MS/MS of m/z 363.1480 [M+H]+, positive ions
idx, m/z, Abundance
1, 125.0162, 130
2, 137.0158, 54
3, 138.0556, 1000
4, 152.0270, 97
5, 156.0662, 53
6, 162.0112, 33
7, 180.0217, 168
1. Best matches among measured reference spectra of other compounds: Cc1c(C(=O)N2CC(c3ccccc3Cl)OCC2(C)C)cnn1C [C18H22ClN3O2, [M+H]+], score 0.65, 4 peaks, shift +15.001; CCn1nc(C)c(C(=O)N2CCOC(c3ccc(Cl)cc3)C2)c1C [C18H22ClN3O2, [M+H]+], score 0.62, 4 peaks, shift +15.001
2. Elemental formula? C19H23ClN2O3
3. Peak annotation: 180.0217 C9H7ClNO+; 162.0112 C9H5ClN+; 152.0270 C8H7ClN+; 138.0556 C7H8NO2+; 137.0158 C8H6Cl+; 125.0162 C7H6Cl+
4. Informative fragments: 125.0162 = chlorobenzyl
5. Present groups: amide, benzene ring, morpholine, aryl chloride
6. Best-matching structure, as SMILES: CC(C)c1cc(C(=O)N2CC(c3ccccc3Cl)OCC2(C)C)no1
7. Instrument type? Bruker timsTOF Pro 2
8. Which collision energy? 40 eV
9. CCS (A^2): 270.2
